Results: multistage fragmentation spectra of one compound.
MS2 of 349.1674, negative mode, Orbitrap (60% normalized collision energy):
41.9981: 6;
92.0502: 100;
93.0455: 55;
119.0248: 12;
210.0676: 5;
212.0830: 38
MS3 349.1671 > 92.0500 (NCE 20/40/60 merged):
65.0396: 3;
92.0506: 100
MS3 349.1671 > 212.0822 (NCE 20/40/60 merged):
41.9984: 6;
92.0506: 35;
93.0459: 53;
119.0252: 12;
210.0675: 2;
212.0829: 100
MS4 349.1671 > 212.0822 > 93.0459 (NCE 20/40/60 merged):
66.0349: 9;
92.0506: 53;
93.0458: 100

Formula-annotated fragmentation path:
C20H21N4O2- -(C14H15N3O2)-> C6H6N-
C20H21N4O2- -(C8H11NO)-> C12H10N3O- -(C7H5NO)-> C5H5N2-
adduct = [M-H]-
formula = C20H22N4O2
smiles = c1cc(C(=O)Nc2cccnc2)ccc1NC(=O)C1CC12CCNCC2
